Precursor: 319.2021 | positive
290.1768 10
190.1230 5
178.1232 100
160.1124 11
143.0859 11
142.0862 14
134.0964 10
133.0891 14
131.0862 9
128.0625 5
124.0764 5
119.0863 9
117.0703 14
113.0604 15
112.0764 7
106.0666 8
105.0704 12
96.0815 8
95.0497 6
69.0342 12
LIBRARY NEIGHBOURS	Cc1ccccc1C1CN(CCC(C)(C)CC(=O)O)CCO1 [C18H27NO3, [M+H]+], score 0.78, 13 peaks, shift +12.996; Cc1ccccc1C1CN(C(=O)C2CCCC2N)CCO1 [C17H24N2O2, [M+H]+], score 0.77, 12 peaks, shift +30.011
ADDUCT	[M+H]+
FORMULA	C18H26N2O3
PRECURSOR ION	C18H27N2O3+
FRAGMENTS	178.1232 C11H16NO+; 117.0703 C9H9+; 113.0604 C6H9O2+
SMILES	Cc1ccccc1C1CN(C(=O)C(CN)C2CCOC2)CCO1
NAME	3-amino-1-[2-(2-methylphenyl)morpholin-4-yl]-2-(oxolan-3-yl)propan-1-one
INSTRUMENT	Bruker timsTOF Pro 2
COLLISION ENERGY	40 eV
CCS	181.6
